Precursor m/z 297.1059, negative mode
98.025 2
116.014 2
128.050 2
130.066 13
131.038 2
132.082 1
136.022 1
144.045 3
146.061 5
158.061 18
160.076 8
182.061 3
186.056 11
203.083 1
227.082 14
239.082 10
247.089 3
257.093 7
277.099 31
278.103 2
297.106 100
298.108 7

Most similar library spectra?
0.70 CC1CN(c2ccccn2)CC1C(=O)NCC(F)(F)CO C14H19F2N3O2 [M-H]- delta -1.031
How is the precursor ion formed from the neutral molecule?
[M-H]-
Formulas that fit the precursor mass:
C14H16F2N2O3 (+0.9 ppm), C12H16ClFN6 (+7.6 ppm), C14H16F6 (-8.2 ppm), C22H15F (-8.7 ppm); 38 CHNOPSFCl formulas within 10 ppm
Empirical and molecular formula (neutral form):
C14H16F2N2O3
Observed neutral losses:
FH (hydrogen fluoride) to 277.099
Putative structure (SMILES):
C(=O)(NCC(F)(F)CO)C1CC(=O)N(C)c2ccccc21
Instrument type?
Bruker timsTOF Pro 2
Which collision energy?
20/40/60 eV combined
Collision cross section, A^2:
174.9
